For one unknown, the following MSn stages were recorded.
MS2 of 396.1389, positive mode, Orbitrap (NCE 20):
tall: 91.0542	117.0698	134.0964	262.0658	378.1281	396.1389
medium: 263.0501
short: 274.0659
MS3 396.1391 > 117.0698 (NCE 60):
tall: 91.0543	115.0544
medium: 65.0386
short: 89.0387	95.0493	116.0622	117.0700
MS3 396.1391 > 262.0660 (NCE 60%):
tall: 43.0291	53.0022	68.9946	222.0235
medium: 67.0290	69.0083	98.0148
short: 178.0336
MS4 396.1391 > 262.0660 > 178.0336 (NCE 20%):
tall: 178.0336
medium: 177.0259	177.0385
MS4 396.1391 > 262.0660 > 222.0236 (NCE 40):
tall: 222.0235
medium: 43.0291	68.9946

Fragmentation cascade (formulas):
C16H17F3N7O2+ -(C7H8F3N7O2)-> C9H9+
C16H17F3N7O2+ -(C9H10O)-> C7H7F3N7O+
Adduct: [M+H]+
Formula: C16H16F3N7O2
Smiles: c1ccccc1CC(CO)NC(=O)c1nc(C)n(-c2n[nH]c(C(F)(F)F)n2)n1
